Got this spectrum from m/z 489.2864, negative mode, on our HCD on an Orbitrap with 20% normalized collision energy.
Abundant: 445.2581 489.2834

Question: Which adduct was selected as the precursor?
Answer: [M-H]-
Question: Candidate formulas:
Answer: C19H36F2N10O3 (-0.6 ppm), C23H39N8O2P (+0.6 ppm), C28H42O7 (+1.3 ppm), C26H39FN4O4 (-3.8 ppm); 63 CHNOPSFCl formulas within 5 ppm
Question: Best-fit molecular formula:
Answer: C28H42O7
Question: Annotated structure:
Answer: CC(C)CC(c1c(O)c(C=O)c(O)c(C=O)c1O)C1CCC(C)(O)C2CC(C(C)(C)O)CCC12C
Question: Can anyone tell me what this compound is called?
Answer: Macrocarpal J
Question: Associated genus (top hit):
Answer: Eucalyptus
